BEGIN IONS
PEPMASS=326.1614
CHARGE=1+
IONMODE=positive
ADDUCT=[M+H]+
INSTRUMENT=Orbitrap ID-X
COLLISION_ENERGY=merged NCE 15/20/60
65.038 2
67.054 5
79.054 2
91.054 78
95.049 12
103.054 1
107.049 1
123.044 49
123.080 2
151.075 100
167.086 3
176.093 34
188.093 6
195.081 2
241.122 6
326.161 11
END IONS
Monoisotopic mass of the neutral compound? 325.1539
Give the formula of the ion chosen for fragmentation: C17H20N5O2+
What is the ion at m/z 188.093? C9H10N5+
Assign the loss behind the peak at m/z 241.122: CH3N5
State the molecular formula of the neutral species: C17H19N5O2
Compound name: N-[2-(benzyloxy)-3-ethoxybenzyl]-1H-tetrazol-5-amine
2D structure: CCOc1cccc(CNc2nn[nH]n2)c1OCc1ccccc1
